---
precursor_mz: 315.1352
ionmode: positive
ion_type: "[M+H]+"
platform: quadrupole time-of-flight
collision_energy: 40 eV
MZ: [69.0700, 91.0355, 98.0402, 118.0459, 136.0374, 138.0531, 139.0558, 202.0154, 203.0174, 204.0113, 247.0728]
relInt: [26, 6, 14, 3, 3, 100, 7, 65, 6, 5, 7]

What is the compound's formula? C12H21F3N2O2S
Assigned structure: CC(C)=CCN1CC(C(F)(F)F)C(S(=O)(=O)N(C)C)C1
